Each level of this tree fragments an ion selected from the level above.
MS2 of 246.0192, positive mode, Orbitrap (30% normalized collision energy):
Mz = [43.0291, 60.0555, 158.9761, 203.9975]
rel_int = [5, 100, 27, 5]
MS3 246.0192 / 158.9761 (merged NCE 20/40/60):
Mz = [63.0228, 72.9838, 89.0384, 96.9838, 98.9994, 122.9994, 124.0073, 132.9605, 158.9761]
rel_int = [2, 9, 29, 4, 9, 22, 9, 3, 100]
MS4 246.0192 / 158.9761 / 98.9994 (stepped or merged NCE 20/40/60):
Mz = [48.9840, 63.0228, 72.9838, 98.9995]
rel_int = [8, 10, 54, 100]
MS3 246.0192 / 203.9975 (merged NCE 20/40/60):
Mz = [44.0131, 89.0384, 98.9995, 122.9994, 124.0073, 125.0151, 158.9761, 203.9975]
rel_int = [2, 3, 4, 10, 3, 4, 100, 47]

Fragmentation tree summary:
C9H10Cl2N3O+, minus C2H5N3O gives C7H5Cl2+, minus C2HCl gives C5H4Cl+
ADDUCT	[M+H]+
FORMULA	C9H9Cl2N3O
CLASS	Halobenzenes
NAME	guanfacine
SMILES	Clc1cccc(Cl)c1CC(=O)N=C(N)N
